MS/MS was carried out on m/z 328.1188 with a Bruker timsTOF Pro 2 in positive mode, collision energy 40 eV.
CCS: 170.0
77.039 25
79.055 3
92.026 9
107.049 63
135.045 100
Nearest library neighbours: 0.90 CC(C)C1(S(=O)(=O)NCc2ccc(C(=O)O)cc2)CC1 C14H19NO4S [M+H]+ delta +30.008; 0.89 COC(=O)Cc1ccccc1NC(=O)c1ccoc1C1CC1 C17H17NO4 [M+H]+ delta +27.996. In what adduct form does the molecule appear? [M+H]+. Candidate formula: C18H17NO5. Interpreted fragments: 135.045 C8H7O2+, 107.049 C7H7O+, 77.039 C6H5+. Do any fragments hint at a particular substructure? 135.045 = methylenedioxybenzyl or methoxybenzoyl; 77.039 = phenyl. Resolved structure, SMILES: COC(=O)C1CN(C(=O)c2cccc(OC)c2)c2ccccc2O1.
